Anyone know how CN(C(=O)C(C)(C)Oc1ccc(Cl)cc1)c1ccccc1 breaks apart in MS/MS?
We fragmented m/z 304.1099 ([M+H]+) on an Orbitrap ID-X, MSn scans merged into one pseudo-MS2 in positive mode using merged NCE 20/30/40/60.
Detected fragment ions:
strong (>30%): 176.1069 [C11H14NO+] 148.1119 [C10H14N+] 118.0649 [C8H8N+]
medium (5-30%): 133.0884 [C9H11N+] 95.0490 [C6H7O+] 77.0385 [C6H5+] 69.0333 [C4H5O+] 56.0494 51.0229 [C4H3+] 41.0386 [C3H5+]
weak (<5%): 91.0540 [C7H7+]
